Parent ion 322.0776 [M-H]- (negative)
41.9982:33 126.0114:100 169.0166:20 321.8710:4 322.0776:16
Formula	C15H18ClN3OS
Smiles	CN(C)C(CNC(=O)Nc1ccc(Cl)cc1)c1cccs1
Instrument	Orbitrap ID-X, MSn scans merged into one pseudo-MS2
Collision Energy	NCE 15/20/40/60 merged
